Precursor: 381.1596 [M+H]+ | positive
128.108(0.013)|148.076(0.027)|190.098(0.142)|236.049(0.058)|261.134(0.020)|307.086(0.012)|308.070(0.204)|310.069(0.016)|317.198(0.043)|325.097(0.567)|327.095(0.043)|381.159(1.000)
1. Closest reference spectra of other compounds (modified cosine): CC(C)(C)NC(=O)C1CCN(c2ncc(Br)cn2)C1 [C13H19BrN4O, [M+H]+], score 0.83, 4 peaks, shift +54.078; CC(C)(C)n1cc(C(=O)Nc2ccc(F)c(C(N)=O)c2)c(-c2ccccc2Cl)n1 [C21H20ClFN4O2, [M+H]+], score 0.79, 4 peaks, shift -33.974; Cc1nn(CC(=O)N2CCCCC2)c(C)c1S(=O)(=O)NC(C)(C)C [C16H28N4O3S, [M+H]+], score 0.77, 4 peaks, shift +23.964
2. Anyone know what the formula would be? C17H24N4O4S
3. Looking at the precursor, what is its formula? C17H25N4O4S+
4. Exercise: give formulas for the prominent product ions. 325.097 C13H17N4O4S+, 308.070 C13H14N3O4S+, 236.049 C10H10N3O2S+, 190.098 C10H12N3O+
5. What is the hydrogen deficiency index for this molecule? 8
6. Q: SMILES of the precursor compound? COc1ccc(-c2nnc(S(=O)(=O)C(C)C(=O)NC(C)(C)C)n2C)cc1
7. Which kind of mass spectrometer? Bruker timsTOF Pro 2
8. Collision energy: 20 eV
9. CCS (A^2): 193.2
